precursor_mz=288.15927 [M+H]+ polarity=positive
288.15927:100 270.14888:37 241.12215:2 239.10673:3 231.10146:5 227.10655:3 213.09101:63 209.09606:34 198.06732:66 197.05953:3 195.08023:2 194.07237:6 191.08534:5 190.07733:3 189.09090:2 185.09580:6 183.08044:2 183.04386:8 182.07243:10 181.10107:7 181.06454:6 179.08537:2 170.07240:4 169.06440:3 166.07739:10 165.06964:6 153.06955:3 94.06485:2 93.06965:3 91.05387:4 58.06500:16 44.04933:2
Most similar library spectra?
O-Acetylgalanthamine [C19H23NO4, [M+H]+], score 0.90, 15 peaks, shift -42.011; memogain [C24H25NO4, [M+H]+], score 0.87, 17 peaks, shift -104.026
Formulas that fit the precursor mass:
C15H23F2NS (+0.2 ppm), C17H21NO3 (-0.5 ppm), C12H22ClN5O (+2.5 ppm), C10H18FN7O2 (+4.8 ppm); 12 CHNOPSFCl formulas within 5 ppm
What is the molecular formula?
C17H21NO3
Annotate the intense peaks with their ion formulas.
270.14888 C17H20NO2+, 213.09101 C14H13O2+, 209.09606 C15H13O+, 198.06732 C13H10O2+, 58.06500 C3H8N+
Annotated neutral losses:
H2O (water) to 270.14888
Any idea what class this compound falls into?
Alkaloids and derivatives > Amaryllidaceae alkaloids > Galanthamine-type amaryllidaceae alkaloids
Natural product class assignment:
Alkaloids > Tyrosine alkaloids > Amarylidaceae alkaloids
Enter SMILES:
COc1ccc2c3c1OC1CC(O)C=CC31CCN(C)C2
Proper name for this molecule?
Epigalantamine
Q: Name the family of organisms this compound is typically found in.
Amaryllidaceae
MS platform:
Orbitrap ID-X
CE:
merged NCE 20/30/60
